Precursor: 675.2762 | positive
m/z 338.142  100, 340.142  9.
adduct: [2M+H]+
formula: C17H23NO4S
fragments: 338.142 C17H24NO4S+
instrument: Bruker timsTOF Pro 2
collision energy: 20 eV
ccs: 248.5
